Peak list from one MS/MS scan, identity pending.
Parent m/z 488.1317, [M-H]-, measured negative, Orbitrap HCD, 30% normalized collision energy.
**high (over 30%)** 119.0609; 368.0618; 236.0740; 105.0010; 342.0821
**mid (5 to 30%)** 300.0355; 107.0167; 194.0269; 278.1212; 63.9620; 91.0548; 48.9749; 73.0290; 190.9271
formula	C23H27N3O5S2
smiles	CCCS(=O)(=O)c1c(S(=O)(=O)CCC)c2c(C)cccn2c1C(=O)NN=Cc1ccccc1
